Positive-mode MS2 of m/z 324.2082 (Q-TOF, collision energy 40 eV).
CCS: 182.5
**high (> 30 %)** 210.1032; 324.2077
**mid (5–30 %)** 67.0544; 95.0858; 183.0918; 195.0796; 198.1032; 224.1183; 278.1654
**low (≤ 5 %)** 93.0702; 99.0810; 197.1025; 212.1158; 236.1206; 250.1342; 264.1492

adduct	[M+H]+
neutral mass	323.1998
precursor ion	C20H26N3O+
fragments	224.1183 C14H14N3+, 210.1032 C13H12N3+, 198.1032 C12H12N3+, 183.0918 C12H11N2+, 95.0858 C7H11+
formula	C20H25N3O
rdbe	10
groups	methoxy, aniline nitrogen, nitrile, benzene ring, pyridine, piperidine
smiles	COCC1(C)CCN(c2c(C#N)cnc3c(C)cc(C)cc23)CC1
